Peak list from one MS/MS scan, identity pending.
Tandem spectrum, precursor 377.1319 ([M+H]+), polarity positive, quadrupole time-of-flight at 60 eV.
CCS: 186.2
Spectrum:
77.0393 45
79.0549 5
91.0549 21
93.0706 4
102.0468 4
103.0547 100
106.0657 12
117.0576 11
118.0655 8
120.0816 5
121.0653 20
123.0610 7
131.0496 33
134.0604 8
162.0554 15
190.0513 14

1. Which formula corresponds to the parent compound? C19H18F2N2O4
2. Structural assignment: CC(NC(=O)c1cccc(N2CCOC2=O)c1)c1ccccc1OC(F)F
